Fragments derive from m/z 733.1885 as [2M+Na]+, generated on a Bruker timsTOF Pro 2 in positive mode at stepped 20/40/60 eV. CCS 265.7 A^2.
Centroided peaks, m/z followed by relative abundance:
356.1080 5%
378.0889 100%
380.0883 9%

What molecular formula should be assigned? C18H17N3O3S. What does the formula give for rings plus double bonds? 12.
